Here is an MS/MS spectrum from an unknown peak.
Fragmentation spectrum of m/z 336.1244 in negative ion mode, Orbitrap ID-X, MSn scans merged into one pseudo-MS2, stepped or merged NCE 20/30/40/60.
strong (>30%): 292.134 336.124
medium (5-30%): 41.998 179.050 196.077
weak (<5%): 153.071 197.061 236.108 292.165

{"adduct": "[M-H]-", "neutral_mass": "337.1314", "precursor_ion": "C20H18NO4-", "fragments": "292.134 C19H18NO2-; 236.108 C16H14NO-; 196.077 C13H10NO-; 179.050 C13H7O-; 41.998 CNO-", "neutral_losses": "CO2 (carbon dioxide) to 292.134", "diagnostic_ions": "41.998 = cyanate", "formula": "C20H19NO4", "smiles": "O=C(O)c1ccccc1-c1ccccc1C(=O)NC1CC2CCC1O2"}
